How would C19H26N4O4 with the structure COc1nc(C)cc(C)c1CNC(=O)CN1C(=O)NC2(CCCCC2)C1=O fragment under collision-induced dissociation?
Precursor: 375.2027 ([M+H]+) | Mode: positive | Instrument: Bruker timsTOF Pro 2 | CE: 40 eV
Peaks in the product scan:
dominant, above 30% of base peak: 120.0810 [C8H10N+], 150.0918 [C9H12NO+]. intermediate, 5-30%: 122.0966 [C8H12N+], 138.0918 [C8H12NO+]. minor, below 5%: 93.0702 [C7H9+], 107.0729 [C7H9N+], 136.0758 [C8H10NO+], 153.1022 [C8H13N2O+].
